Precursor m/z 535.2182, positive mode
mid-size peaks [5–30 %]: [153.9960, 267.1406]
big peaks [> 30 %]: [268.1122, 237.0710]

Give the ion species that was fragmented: [2M+H]+. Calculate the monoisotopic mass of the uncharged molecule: 267.1041. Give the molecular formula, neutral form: C12H17N3O2S. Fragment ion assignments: 153.9960 C6H4NO2S+. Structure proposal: CNC1CCCN(C(=O)c2ccc(C(N)=O)s2)C1. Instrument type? Bruker timsTOF Pro 2. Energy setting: 20/40/60 eV combined. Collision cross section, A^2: 214.2.
